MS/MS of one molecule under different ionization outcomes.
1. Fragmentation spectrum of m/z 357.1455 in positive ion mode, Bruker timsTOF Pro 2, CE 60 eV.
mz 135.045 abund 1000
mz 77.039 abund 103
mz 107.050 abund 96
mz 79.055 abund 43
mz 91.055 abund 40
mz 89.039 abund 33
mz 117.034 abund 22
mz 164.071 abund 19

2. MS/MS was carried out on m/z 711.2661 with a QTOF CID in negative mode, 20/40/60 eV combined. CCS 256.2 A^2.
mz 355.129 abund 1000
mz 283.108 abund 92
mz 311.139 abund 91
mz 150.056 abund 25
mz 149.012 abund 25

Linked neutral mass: 356.1382 from 357.1455 as [M+H]+, 356.1367 from 711.2661 as [2M-H]-
Q: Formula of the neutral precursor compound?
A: C19H20N2O5
Q: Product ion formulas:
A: from the [M+H]+ precursor, 135.045 C8H7O2+, 107.050 C7H7O+, 91.055 C7H7+, 79.055 C6H7+, 77.039 C6H5+
Q: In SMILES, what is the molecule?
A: CN(CC(=O)Nc1ccc2c(c1)OCCO2)Cc1cccc(C(=O)O)c1
Q: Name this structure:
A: 3-[({[(2,3-dihydro-1,4-benzodioxin-6-yl)carbamoyl]methyl}(methyl)amino)methyl]benzoic acid
